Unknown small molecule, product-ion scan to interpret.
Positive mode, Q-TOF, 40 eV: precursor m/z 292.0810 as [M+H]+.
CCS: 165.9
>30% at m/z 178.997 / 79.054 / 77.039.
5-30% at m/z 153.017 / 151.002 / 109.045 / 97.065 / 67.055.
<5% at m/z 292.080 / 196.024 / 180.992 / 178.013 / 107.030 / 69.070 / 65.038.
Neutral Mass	291.0729
Precursor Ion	C15H15FNO2S+
Fragments	178.997 C9H4FOS+; 79.054 C6H7+; 77.039 C6H5+
Diagnostic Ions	109.045 = fluorobenzyl, 77.039 = phenyl
Formula	C15H14FNO2S
Rdbe	9
Groups	amide, benzene ring, thiophene, aryl fluoride
Smiles	O=C(NC1CC2CCC1O2)c1cc2cc(F)ccc2s1
